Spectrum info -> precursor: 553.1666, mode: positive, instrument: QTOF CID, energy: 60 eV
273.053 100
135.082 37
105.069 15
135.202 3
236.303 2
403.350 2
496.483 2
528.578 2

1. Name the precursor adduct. [2M+Na]+
2. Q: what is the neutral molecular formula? C12H15N3O2S
3. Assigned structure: COc1ccc(C)cc1Cn1cnnc1S(C)=O
